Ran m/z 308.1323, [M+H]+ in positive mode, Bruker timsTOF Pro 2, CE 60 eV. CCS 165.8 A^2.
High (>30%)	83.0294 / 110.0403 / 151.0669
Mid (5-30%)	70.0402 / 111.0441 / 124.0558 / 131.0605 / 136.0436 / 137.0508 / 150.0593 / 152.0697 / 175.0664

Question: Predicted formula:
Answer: C14H15F2N5O
Question: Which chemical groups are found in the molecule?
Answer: lactam; aniline nitrogen; benzene ring; aryl fluoride
Question: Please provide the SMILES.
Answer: O=C1CCN(Cc2ncnn2CCF)c2ccc(F)cc2N1
Question: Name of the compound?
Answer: 8-fluoro-5-{[1-(2-fluoroethyl)-1H-1,2,4-triazol-5-yl]methyl}-2,3,4,5-tetrahydro-1H-1,5-benzodiazepin-2-one
